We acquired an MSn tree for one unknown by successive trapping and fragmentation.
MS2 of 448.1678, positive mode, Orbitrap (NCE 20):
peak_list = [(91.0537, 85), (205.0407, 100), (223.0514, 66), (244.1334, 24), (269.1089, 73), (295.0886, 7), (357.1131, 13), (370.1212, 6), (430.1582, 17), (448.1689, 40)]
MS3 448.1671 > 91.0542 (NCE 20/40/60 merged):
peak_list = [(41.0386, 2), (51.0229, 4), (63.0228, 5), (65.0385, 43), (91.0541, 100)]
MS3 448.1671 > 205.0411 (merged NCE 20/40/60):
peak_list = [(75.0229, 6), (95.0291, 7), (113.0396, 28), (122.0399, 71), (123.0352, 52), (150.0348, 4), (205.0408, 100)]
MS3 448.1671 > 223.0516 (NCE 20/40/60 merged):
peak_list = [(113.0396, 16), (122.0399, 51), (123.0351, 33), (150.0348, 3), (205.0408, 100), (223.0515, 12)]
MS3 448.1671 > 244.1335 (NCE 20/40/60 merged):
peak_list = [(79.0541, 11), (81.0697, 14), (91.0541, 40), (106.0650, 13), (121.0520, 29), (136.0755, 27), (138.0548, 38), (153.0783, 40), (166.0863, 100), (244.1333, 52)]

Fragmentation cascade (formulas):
C25H23FN3O4+ -(C18H16FN3O4)-> C7H7+
C25H23FN3O4+ -(C15H17NO2)-> C10H6FN2O2+
Which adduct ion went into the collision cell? [M+H]+. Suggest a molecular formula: C25H22FN3O4. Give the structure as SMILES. COc1ccc(OC)c(NC(=O)c2nn(-c3ccc(F)cc3)cc2OCc2ccccc2)c1.
